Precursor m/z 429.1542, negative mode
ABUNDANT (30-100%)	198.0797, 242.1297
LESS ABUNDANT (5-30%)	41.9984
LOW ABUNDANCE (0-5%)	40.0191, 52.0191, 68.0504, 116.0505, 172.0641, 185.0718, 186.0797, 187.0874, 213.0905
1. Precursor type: [M-H]-
2. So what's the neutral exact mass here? 430.1617
3. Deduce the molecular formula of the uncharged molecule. C22H21F3N4O2
4. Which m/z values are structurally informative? 41.9984 = cyanate
5. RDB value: 13
6. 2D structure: C1CN(C(=O)Nc2ccccc2C(F)(F)F)CCC12N=C(c1cccc(C)c1)C(=O)N2
7. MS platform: Orbitrap ID-X, MSn scans merged into one pseudo-MS2
8. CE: stepped or merged NCE 20/30/40/60
